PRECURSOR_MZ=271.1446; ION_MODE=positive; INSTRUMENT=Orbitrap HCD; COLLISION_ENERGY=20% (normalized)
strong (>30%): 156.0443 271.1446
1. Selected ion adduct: [M+H]+
2. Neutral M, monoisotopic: 270.1368
3. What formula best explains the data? C16H18N2O2
4. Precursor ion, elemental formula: C16H19N2O2+
5. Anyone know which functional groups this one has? amide; benzene ring; pyridine
6. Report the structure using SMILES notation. CCN(C(=O)c1ccc2cccnc2c1)C1CCOC1
